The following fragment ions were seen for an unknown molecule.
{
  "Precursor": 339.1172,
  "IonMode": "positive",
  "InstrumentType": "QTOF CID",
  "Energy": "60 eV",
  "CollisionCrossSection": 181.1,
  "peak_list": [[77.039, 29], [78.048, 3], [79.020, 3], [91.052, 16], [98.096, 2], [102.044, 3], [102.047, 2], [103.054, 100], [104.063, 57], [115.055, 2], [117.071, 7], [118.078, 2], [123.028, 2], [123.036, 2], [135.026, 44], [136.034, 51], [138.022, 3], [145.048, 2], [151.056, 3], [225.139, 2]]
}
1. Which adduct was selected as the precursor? [M+H]+
2. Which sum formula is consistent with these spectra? C19H18N2O2S
3. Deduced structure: CSCC(NC(=O)c1cc2ccccc2c(=O)[nH]1)c1ccccc1
4. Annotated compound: N-[2-(methylsulfanyl)-1-phenylethyl]-1-oxo-1,2-dihydroisoquinoline-3-carboxamide
